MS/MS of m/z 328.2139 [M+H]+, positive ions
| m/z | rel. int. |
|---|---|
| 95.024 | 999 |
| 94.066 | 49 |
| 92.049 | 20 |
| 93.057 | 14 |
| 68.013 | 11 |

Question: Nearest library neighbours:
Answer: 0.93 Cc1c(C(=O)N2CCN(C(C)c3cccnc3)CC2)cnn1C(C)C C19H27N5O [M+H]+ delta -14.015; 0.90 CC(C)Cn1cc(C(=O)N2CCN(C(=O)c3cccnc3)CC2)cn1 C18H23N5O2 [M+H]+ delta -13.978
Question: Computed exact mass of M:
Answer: 327.2059
Question: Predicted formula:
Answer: C18H25N5O
Question: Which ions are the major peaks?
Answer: 95.024 C4H3N2O+; 94.066 C6H8N+
Question: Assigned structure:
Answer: CC(C)(C)n1cc(C(=O)N2CCN(Cc3cccnc3)CC2)cn1
Question: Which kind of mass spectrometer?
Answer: Bruker timsTOF Pro 2
Question: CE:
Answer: 60 eV
Question: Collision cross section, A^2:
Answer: 190.0
